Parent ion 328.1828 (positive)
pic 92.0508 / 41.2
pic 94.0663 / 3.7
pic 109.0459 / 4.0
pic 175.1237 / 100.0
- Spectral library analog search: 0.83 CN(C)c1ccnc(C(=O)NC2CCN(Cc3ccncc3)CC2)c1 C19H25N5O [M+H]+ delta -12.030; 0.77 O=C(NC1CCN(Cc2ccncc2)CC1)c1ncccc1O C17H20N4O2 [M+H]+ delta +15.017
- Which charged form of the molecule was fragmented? [M+H]+
- Best-fit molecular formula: C19H22FN3O
- Annotate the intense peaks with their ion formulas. 109.0459 C7H6F+
- Assigned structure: O=C(NCc1ccc(F)cc1)C1CCCCN1Cc1cccnc1
- Instrument: Bruker timsTOF Pro 2
- CE: 40 eV
- Collision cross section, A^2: 181.2
